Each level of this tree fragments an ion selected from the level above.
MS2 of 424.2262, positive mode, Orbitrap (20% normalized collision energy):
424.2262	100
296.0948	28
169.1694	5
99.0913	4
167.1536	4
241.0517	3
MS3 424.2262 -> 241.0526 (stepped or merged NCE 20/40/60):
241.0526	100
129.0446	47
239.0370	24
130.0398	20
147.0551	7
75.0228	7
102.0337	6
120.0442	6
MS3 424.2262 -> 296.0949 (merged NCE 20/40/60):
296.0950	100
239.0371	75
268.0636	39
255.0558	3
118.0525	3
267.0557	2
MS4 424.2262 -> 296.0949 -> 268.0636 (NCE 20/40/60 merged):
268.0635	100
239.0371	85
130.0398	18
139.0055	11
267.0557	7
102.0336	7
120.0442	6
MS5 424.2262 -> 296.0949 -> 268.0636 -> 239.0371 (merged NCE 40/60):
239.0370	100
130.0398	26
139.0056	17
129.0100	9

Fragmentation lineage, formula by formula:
C24H31ClN5+ -(C10H21N3)-> C14H10ClN2+
C24H31ClN5+ -(C7H16N2)-> C17H15ClN3+ -(C2H4)-> C15H11ClN3+ -(CH3N)-> C14H8ClN2+
1. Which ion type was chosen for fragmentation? [M+H]+
2. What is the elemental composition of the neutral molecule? C24H30ClN5
3. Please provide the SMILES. CCCN1CCN(CCCNc2nc(-c3ccc(Cl)cc3)nc3ccccc23)CC1
